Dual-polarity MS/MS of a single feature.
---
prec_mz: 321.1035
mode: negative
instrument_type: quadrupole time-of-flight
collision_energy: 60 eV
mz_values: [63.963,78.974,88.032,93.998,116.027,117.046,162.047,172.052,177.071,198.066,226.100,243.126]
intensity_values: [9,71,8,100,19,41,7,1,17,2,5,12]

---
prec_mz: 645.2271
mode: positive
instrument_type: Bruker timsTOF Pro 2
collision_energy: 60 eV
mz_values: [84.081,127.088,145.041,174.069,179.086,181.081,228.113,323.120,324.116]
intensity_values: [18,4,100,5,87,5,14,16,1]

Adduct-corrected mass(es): 322.1108 from 321.1035 as [M-H]-; 322.1099 from 645.2271 as [2M+H]+.
1. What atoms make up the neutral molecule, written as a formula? C14H18N4O3S
2. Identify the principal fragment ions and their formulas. from the [M-H]- precursor, 243.126 C13H15N4O-; 117.046 C7H5N2-; 93.998 CH4NO2S-; 78.974 HNO2S-; 63.963 O2S-
3. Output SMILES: CS(=O)(=O)NC1CCCN(C(=O)c2n[nH]c3ccccc23)C1
4. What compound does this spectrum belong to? N-[1-(1H-indazole-3-carbonyl)piperidin-3-yl]methanesulfonamide
